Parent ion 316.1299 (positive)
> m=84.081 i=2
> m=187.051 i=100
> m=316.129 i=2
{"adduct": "[M+H]+", "candidate_formulas": "C16H17N3O4 (+2.3 ppm), C14H14FN7O (-5.6 ppm), C13H21N3O4S (-8.4 ppm); 44 CHNOPSFCl formulas within 10 ppm", "formula": "C16H17N3O4", "rdbe": "10", "name": "1-{8-methyl-4-oxo-4H-pyrido[1,2-a]pyrimidine-3-carbonyl}piperidine-2-carboxylic acid", "smiles": "c1(=O)c(C(=O)N2CCCCC2C(=O)O)cnc2cc(C)ccn12", "instrument": "Bruker timsTOF Pro 2", "collision_energy": "20 eV", "ccs": "169.5"}
